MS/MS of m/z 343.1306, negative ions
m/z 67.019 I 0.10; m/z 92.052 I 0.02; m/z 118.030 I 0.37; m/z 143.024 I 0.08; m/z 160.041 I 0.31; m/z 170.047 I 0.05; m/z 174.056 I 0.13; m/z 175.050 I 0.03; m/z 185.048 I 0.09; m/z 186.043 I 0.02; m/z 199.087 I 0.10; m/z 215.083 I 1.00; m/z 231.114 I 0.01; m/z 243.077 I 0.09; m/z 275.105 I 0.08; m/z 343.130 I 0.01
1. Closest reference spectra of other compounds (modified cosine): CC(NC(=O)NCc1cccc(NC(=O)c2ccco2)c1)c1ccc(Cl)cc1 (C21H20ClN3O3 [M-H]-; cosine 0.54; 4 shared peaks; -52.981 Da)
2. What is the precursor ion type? [M-H]-
3. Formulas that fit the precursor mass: C18H20N2O5 (+1.9 ppm), C13H18F2N6O3 (-8.6 ppm), C14H16N8O3 (+9.7 ppm); 70 CHNOPSFCl formulas within 10 ppm
4. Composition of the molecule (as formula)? C18H20N2O5
5. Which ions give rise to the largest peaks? 215.083 C12H11N2O2-; 199.087 C12H11N2O-; 174.056 C10H8NO2-; 118.030 C7H4NO-; 67.019 C4H3O-
6. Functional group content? ester; amide; methoxy; benzene ring; furan
7. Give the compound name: methyl 2-{[3-(furan-2-amido)phenyl]formamido}-2-methylbutanoate
8. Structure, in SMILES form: CCC(C)(NC(=O)c1cccc(NC(=O)c2ccco2)c1)C(=O)OC
9. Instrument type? Bruker timsTOF Pro 2
10. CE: 40 eV
11. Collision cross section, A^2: 187.8
